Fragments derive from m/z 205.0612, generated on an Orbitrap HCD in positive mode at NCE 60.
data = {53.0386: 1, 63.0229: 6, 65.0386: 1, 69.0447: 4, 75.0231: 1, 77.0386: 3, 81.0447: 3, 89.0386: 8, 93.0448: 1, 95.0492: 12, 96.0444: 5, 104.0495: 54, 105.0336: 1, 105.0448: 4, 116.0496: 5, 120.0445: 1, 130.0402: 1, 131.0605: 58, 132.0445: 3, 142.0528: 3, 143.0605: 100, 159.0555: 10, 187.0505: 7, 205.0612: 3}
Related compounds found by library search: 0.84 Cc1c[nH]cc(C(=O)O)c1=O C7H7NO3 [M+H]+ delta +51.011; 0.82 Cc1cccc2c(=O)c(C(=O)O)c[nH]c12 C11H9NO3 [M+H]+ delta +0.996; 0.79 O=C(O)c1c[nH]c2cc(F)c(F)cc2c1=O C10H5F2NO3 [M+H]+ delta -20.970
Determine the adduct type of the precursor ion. [M+H]+
What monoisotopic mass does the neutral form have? 204.0535
Formula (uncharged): C10H8N2O3
PRECURSOR_FORMULA: C10H9N2O3+
Key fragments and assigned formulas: 187.0505 C10H7N2O2+, 159.0555 C9H7N2O+, 143.0605 C9H7N2+, 131.0605 C8H7N2+, 95.0492 C6H7O+, 77.0386 C6H5+, 69.0447 C3H5N2+, 63.0229 C5H3+
Can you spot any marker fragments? 77.0386 = phenyl
Structure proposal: O=C(O)c1cc(-n2ccnc2)ccc1O
